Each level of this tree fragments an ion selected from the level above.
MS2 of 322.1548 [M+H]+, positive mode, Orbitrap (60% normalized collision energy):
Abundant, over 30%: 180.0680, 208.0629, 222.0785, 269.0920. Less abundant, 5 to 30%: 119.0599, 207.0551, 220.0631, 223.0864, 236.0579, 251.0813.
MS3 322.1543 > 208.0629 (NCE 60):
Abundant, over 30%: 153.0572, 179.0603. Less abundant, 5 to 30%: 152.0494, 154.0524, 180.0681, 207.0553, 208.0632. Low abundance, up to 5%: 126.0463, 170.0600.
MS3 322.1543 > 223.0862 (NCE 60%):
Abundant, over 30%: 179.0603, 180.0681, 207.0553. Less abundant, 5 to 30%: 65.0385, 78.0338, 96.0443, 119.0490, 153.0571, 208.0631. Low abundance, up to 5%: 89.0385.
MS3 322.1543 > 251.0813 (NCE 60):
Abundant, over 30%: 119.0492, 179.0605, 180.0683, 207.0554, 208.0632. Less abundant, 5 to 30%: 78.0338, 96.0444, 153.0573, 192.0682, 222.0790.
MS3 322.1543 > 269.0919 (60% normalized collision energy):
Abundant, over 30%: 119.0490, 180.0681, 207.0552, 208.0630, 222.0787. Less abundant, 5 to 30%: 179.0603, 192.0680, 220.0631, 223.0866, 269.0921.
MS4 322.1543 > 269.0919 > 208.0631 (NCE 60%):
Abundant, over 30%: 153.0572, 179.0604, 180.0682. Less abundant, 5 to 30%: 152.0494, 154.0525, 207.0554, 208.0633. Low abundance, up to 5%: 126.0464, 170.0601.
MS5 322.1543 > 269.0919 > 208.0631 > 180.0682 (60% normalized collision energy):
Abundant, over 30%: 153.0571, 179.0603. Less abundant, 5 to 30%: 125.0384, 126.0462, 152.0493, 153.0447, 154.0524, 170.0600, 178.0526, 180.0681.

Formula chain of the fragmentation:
C19H20N3O2+ -(C6H12NO)-> C13H8N2O+
C19H20N3O2+ -(C5H9NO)-> C14H11N2O+
C19H20N3O2+ -(C4H9N)-> C15H11N2O2+
{"formula": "C19H19N3O2", "smiles": "COc1ccc(-c2c(C(=O)N3CCCC3)nc3ccccn23)cc1", "name": "1-[3-(4-METHOXYPHENYL)IMIDAZO[1,2-A]PYRIDINE-2-CARBONYL]PYRROLIDINE"}
